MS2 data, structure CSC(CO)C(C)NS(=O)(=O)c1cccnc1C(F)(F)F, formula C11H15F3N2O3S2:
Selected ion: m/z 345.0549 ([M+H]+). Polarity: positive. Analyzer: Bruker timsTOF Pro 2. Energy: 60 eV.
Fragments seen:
75.027 -> 35.5
76.019 -> 20.4
93.045 -> 12.5
96.025 -> 53.6
103.030 -> 100.0
123.036 -> 28.0
128.030 -> 9.2
186.997 -> 19.7
